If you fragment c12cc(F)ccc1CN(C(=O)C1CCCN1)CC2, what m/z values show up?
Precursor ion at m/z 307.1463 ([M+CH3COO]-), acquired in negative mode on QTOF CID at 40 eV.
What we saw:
116.050:0.12, 116.053:0.03, 136.057:0.41, 146.060:0.03, 158.062:0.28, 178.068:1.00, 196.076:0.06, 196.081:0.02
Collision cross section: 174.4
